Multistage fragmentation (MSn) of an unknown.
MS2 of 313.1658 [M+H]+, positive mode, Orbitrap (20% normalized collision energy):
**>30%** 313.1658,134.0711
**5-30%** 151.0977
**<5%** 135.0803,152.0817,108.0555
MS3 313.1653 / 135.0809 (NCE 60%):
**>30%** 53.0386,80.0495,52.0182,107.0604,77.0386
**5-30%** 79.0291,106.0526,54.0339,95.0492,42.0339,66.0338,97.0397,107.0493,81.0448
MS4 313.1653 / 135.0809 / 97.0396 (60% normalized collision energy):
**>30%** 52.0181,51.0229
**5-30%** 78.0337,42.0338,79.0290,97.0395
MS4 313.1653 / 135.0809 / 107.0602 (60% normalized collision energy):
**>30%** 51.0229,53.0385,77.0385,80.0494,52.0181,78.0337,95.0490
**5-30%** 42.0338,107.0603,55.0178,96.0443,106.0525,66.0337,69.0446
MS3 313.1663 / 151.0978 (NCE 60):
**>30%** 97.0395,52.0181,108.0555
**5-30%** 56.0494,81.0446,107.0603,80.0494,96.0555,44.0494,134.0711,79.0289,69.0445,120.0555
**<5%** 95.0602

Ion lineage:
C17H21N4O2+, minus C8H10N4O gives C9H11O+
C17H21N4O2+, minus C10H10O2 gives C7H11N4+
1. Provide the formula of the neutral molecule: C17H20N4O2
2. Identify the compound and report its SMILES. CCOc1ccc(CC(=O)NC2CN(c3cnccn3)C2)cc1
